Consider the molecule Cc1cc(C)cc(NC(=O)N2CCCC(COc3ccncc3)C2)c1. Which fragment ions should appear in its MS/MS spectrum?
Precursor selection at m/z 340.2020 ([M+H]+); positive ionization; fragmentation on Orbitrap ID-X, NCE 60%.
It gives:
(41.0385,2) C3H5+; (44.0493,100) C2H6N+; (56.0493,3) C3H6N+; (69.0695,13) C5H9+; (70.0649,2) C4H8N+; (81.0696,2) C6H9+; (98.0960,29) C6H12N+; (160.0754,18) C10H10NO+; (189.1020,3) C11H13N2O+
